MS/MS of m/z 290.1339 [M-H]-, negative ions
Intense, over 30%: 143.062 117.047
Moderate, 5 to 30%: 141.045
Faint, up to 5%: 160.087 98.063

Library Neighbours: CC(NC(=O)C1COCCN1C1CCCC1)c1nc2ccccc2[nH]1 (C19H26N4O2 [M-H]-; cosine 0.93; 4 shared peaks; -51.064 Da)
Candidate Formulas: C15H21N3OS (+2.2 ppm), C10H16F3N7 (-2.6 ppm), C7H20ClF2N7O (+8.9 ppm), C15H18FN3O2 (+9.9 ppm); 22 CHNOPSFCl formulas within 10 ppm
Formula: C15H21N3OS
Fragments: 160.087 C9H10N3-, 143.062 C9H7N2-, 141.045 C9H5N2-, 117.047 C7H5N2-
Smiles: c12ccccc1nc(C(C)NC(=O)CC(CC)SC)[nH]2
Name: N-[(1S)-1-(1H-1,3-benzodiazol-2-yl)ethyl]-3-(methylsulfanyl)pentanamide
Instrument: Bruker timsTOF Pro 2
Collision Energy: 60 eV
Ccs: 175.6
